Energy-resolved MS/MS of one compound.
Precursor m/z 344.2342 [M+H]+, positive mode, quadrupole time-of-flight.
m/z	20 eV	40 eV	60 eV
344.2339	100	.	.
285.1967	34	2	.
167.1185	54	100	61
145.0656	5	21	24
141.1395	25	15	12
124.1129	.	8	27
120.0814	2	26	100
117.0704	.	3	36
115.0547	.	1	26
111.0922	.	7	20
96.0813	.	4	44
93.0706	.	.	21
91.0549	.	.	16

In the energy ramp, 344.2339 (C20H30N3O2+) starts as the base peak and 120.0814 (C8H10N+) ends as it.
Question: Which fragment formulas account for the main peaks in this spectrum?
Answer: 285.1967 C18H25N2O+, 167.1185 C9H15N2O+, 145.0656 C10H9O+, 141.1395 C8H17N2+, 124.1129 C8H14N+, 120.0814 C8H10N+, 117.0704 C9H9+, 115.0547 C9H7+
Question: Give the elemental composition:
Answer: C20H29N3O2
Question: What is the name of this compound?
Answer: N-(3-{3-methyl-octahydropyrrolo[1,2-a]pyrazin-2-yl}-1-(4-methylphenyl)-3-oxopropyl)acetamide
Question: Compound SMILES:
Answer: CC(=O)NC(CC(=O)N1CC2CCCN2CC1C)c1ccc(C)cc1
